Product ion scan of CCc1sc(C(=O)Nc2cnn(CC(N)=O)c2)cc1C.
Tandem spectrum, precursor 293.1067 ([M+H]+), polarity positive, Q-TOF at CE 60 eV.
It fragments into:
>30% | 109.013	110.019 [C6H6S+]	153.037 [C8H9OS+]
5-30% | 81.988	84.083	91.055	97.012 [C5H5S+]	111.026 [C6H7S+]	125.043 [C7H9S+]	138.010	149.029 [C8H7NS+]
<5% | 67.043
CCS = 250.9
